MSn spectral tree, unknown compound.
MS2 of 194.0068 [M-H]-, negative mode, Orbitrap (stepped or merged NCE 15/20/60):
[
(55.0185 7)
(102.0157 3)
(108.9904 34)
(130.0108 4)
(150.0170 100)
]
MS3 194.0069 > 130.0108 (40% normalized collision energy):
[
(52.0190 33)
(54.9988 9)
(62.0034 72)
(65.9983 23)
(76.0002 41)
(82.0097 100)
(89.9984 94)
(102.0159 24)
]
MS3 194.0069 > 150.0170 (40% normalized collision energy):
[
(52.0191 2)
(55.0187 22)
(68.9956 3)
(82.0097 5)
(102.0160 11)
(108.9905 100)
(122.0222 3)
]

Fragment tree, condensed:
C6H3F3NO3- -(CHFO2)-> C5H2F2NO-
C6H3F3NO3- -(CO2)-> C5H3F3NO-
Deduce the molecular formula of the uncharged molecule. C6H4F3NO3
Molecular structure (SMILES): Cc1nc(C(F)(F)F)c(C(=O)O)o1
